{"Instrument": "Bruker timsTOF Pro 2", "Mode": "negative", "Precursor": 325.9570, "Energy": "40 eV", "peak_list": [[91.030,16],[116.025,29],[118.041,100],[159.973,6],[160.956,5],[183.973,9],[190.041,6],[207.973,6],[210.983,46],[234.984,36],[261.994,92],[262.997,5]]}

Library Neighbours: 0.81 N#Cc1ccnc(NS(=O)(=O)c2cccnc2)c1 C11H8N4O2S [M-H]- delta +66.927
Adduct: [M-H]-
Formula: C12H7Cl2N3O2S
Groups: nitrile, sulfonamide, benzene ring, pyridine, aryl chloride
Smiles: c1(Cl)ccc(S(=O)(=O)Nc2ccc(C#N)cn2)cc1Cl
